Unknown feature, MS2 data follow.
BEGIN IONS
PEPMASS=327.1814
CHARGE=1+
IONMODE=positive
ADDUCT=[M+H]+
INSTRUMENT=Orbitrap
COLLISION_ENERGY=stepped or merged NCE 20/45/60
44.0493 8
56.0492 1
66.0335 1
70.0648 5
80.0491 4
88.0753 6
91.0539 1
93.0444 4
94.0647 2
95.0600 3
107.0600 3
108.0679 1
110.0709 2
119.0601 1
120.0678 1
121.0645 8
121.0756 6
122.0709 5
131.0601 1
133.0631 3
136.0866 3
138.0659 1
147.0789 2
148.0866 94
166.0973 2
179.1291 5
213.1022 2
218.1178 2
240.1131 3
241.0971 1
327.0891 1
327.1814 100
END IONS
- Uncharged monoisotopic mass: 326.1743
- m/z 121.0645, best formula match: C8H9O+
- MolecularFormula: C18H22N4O2
- What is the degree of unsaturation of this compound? 10
- Report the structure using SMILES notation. COc1cccc(CC(=O)N(C)C2CN(c3ccc(C)nn3)C2)c1
